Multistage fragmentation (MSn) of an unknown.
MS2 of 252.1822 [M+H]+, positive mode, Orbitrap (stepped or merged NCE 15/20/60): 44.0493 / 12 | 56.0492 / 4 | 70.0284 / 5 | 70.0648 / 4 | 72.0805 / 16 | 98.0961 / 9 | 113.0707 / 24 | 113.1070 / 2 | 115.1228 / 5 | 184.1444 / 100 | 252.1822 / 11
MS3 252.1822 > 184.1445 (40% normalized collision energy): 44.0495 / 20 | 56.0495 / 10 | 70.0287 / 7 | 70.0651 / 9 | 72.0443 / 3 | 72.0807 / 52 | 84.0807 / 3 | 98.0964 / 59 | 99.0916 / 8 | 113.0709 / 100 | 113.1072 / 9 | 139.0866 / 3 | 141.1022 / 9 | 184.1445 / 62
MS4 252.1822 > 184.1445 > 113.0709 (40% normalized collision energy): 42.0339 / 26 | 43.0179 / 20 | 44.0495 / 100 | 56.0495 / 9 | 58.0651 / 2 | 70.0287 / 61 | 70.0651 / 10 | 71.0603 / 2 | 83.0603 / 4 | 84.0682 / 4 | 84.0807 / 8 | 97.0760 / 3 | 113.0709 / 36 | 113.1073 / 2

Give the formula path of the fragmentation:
C12H22N5O+ -(C3H4N2)-> C9H18N3O+ -(C4H9N)-> C5H9N2O+
{"formula": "C12H21N5O", "smiles": "CCN1CCN(C(=O)NCCn2ccnc2)CC1"}
